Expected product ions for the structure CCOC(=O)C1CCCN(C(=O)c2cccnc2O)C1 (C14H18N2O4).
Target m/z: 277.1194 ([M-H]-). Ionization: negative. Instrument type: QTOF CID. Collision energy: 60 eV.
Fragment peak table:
**abundant (over 30%)** 94.030 [C5H4NO-]
**less abundant (5 to 30%)** 92.014 [C5H2NO-]; 119.025 [C6H3N2O-]
